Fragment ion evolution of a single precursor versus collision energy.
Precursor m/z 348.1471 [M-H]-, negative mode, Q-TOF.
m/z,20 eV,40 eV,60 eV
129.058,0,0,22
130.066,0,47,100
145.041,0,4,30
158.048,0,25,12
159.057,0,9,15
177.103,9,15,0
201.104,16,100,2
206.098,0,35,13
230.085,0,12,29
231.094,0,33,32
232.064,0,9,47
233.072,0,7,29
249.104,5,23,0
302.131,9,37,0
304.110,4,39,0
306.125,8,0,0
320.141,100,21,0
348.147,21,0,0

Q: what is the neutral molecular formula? C19H19N5O2
Any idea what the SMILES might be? CCNC(=O)c1ccc(NC(=O)c2ccccc2-n2ccnn2)c(C)c1
